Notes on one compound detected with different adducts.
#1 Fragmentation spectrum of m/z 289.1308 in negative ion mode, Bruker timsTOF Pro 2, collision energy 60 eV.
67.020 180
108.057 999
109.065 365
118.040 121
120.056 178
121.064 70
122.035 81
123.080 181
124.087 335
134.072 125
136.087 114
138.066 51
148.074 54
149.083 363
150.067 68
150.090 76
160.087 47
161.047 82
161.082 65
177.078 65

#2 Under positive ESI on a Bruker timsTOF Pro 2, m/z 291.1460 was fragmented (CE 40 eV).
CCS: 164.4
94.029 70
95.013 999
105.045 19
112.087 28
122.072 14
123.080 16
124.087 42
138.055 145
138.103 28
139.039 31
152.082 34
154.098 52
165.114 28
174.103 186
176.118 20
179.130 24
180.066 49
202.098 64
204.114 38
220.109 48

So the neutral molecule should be 290.1381 from 289.1308 as [M-H]-, 290.1387 from 291.1460 as [M+H]+.
formula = C14H18N4O3
fragments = from the [M+H]+ precursor, 180.066 C9H10NO3+; 154.098 C7H12N3O+; 138.055 C7H8NO2+; 95.013 C5H3O2+; 94.029 C5H4NO+
smiles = CC(C)c1n[nH]c(C2CN(C(=O)c3ccco3)CCO2)n1
name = 4-(furan-2-carbonyl)-2-[3-(propan-2-yl)-1H-1,2,4-triazol-5-yl]morpholine
